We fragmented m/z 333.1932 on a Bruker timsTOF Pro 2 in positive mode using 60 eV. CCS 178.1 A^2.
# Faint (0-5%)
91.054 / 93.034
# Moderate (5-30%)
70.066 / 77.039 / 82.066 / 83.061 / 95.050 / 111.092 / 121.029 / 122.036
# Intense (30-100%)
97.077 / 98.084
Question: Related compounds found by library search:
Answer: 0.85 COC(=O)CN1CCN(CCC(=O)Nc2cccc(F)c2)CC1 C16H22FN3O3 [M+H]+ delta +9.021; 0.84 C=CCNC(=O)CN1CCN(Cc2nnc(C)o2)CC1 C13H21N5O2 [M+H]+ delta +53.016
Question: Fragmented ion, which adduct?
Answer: [M+H]+
Question: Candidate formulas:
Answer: C15H29N2O4P (-1.7 ppm), C17H24N4O3 (+3.3 ppm), C17H24F4N2 (-4.9 ppm), C16H28O7 (+7.3 ppm), C12H22F2N8O (-7.6 ppm); 25 CHNOPSFCl formulas within 10 ppm
Question: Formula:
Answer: C17H24N4O3
Question: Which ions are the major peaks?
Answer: 98.084 C5H10N2+, 97.077 C5H9N2+, 83.061 C4H7N2+
Question: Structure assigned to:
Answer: 4-[2-(2-methoxyphenoxy)ethyl]-1-methyl-2-(3-methyl-1,2,4-oxadiazol-5-yl)piperazine
Question: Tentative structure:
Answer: COc1ccccc1OCCN1CCN(C)C(c2nc(C)no2)C1
